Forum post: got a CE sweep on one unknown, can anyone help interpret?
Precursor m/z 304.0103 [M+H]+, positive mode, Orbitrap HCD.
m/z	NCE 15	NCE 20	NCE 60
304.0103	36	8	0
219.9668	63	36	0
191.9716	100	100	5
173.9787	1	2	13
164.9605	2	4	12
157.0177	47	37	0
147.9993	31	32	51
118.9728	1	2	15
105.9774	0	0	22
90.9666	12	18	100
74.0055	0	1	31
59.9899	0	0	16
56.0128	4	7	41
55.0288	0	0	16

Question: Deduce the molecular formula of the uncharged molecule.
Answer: C7H9N7OS3
Question: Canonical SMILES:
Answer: CSc1nnc(NC(=O)CSc2nnnn2C)s1
